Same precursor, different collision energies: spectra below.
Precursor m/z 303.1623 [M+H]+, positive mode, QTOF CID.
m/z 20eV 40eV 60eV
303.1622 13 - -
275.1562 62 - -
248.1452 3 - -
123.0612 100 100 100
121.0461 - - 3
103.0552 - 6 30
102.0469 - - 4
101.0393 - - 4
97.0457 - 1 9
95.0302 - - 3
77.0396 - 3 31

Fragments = 123.0612 C8H8F+
Formula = C16H19FN4O
Smiles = Cc1cc(CN(C)C(=O)C2CCc3[nH]nnc3C2)ccc1F
